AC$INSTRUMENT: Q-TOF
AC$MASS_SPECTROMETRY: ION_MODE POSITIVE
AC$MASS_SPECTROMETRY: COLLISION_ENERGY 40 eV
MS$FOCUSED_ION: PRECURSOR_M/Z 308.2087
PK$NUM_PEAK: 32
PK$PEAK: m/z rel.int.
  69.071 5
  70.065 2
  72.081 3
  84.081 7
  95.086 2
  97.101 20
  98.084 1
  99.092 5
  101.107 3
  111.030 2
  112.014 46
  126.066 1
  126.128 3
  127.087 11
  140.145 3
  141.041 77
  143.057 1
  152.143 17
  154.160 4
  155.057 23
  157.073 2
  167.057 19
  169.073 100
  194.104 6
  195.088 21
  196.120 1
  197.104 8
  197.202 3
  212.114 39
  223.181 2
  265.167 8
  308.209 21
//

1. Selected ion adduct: [M+H]+
2. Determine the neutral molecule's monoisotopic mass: 307.2008
3. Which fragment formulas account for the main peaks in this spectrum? 169.073 C6H9N4O2+; 141.041 C4H5N4O2+; 112.014 C3H2N3O2+
4. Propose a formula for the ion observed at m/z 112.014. C3H2N3O2+
5. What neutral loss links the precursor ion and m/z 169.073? C9H17N
6. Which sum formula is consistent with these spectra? C15H25N5O2
7. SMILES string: O=C(c1nc(=O)[nH][nH]1)N1CCCN(CC2CCCCC2)CC1
